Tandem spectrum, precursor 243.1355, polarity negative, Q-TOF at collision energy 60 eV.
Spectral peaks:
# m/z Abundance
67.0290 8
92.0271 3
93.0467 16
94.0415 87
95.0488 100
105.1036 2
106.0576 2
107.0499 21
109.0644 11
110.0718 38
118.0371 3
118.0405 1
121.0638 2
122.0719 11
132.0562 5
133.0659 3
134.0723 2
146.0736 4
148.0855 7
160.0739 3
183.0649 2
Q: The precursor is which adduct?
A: [M-H]-
Q: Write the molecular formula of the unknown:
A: C12H16N6
Q: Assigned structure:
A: CCc1nc2n(n1)CC(Nc1cnccn1)CC2
